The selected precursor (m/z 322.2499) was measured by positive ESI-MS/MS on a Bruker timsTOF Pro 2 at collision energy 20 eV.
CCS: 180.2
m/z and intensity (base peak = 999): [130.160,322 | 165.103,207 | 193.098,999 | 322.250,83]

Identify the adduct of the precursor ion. [M+H]+. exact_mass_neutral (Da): 321.2416. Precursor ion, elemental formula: C18H32N3O2+. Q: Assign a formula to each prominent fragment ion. 193.098 C10H13N2O2+, 165.103 C9H13N2O+, 130.160 C8H20N+. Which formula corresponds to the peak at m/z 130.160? C8H20N+. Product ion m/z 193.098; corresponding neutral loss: C8H19N. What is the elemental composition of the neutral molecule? C18H31N3O2. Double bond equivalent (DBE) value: 5. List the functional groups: amide. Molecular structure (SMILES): CC(C)CN(CC(C)C)C(=O)Cn1nc(C(C)(C)C)ccc1=O. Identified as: 2-(3-tert-butyl-6-oxo-1,6-dihydropyridazin-1-yl)-N,N-bis(2-methylpropyl)acetamide.
